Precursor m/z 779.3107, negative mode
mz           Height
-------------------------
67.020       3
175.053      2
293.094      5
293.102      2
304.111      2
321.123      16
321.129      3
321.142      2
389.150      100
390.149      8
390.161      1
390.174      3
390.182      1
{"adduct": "[2M-H]-", "neutral_mass": "390.1580", "formula": "C23H22N2O4", "fragments": "389.150 C23H21N2O4-, 321.123 C19H17N2O3-, 293.094 C17H13N2O3-", "groups": "amide; benzene ring; furan", "smiles": "Cc1ccc(C(=O)NC2CCOc3c(C)cccc32)cc1NC(=O)c1ccco1", "instrument": "Bruker timsTOF Pro 2", "collision_energy": "20/40/60 eV combined", "ccs": "262.5"}
